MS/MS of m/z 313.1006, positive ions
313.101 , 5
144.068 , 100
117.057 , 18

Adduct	[M+H]+
Formula	C17H16N2O2S
Precursor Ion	C17H17N2O2S+
Rdbe	11
Name	3,4-dimethyl-N-(3-quinolinyl)benzenesulfonamide
Smiles	Cc1ccc(S(=O)(=O)Nc2cnc3ccccc3c2)cc1C
Instrument	Orbitrap ID-X
Collision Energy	NCE 45
